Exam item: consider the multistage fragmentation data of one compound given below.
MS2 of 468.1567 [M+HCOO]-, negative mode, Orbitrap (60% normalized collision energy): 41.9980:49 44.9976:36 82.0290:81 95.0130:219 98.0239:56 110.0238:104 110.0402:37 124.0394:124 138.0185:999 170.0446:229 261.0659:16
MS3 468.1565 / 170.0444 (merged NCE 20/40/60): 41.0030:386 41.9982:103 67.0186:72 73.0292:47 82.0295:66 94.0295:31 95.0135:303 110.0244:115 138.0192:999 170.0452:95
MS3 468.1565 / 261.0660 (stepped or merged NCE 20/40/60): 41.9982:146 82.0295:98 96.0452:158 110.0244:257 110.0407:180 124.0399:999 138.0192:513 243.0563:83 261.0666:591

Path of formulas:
C24H23FN3O6-, minus C8H14FNO4 gives C16H9N2O2-
formula	C23H22FN3O4
class	Hybrid peptides
smiles	COC(=O)C(Cc1c[nH]c2ccccc12)NC(=O)C1CC(=O)N(c2ccccc2F)C1
name	EiM08-09419
